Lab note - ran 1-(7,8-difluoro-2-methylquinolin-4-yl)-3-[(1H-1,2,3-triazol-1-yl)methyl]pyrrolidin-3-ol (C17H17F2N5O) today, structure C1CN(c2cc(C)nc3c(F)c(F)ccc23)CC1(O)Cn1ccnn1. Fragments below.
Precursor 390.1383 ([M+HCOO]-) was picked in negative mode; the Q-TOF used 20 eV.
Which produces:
68.025  25
206.081  3
261.085  100
344.134  78
390.138  36
